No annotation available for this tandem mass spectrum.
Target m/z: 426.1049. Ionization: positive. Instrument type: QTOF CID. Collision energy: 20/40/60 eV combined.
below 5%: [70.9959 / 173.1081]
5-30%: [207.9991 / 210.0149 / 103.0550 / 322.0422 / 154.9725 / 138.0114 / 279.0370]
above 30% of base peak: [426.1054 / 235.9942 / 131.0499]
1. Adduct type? [M+H]+
2. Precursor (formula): C22H21ClN3O2S+
3. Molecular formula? C22H20ClN3O2S
4. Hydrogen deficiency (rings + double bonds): 14
5. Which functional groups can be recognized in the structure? amide; lactam; benzene ring; thiazole; aryl chloride
6. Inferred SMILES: Cc1nc(-c2cccc(Cl)c2)sc1C(=O)N1CCNC(=O)CC1c1ccccc1
